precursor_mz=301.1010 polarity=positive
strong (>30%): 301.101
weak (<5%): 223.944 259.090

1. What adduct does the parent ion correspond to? [M+H]+
2. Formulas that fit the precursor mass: C24H12 (-0.6 ppm), C16H16N2O2S (+1.6 ppm), C15H21ClO2S (-4.5 ppm); 23 CHNOPSFCl formulas within 5 ppm
3. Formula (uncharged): C16H16N2O2S
4. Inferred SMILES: CCOc1ccc(-c2c(C)sc3nc(=O)cc(C)n23)cc1
5. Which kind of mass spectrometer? Orbitrap ID-X
6. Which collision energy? NCE 20%
